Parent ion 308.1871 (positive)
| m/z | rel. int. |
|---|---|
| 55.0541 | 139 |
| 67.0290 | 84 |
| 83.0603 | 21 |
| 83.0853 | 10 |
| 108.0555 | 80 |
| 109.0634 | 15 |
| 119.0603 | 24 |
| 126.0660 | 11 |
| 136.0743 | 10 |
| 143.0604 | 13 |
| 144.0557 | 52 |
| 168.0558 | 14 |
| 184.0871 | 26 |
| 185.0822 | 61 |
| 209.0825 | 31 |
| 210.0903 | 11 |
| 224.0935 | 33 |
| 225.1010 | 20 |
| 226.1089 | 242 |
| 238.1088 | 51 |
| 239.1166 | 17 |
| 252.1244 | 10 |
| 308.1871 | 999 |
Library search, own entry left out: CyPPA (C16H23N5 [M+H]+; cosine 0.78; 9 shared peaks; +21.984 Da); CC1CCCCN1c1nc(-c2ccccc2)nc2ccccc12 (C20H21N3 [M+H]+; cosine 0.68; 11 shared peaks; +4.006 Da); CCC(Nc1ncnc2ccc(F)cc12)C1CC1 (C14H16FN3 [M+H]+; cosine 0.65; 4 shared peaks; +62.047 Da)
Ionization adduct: [M+H]+
Enter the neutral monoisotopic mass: 307.1797
Which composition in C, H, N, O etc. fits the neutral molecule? C18H21N5
Can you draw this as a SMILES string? Cc1cc(N2CCCCC2C)n2nc(-c3ccccc3)nc2n1
Compound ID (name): 2-METHYL-1-{5-METHYL-2-PHENYL-[1,2,4]TRIAZOLO[1,5-A]PYRIMIDIN-7-YL}PIPERIDINE
Which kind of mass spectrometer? Orbitrap ID-X
Which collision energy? merged NCE 20/60/75
